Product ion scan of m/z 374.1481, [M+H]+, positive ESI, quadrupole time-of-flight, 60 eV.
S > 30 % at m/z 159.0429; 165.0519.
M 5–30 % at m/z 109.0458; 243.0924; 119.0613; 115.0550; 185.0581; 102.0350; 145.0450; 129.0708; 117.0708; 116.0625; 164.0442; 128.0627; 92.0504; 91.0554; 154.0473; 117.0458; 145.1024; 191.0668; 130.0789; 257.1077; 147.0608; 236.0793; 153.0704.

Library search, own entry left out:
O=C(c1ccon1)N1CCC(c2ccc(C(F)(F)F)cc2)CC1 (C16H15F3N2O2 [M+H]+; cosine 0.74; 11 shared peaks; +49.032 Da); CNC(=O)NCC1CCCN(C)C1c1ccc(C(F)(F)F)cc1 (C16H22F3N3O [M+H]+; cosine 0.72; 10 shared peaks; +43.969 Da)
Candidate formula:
C20H18F3N3O
Annotated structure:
N#Cc1ccc(NC(=O)N2CCCCC2c2cccc(C(F)(F)F)c2)cc1
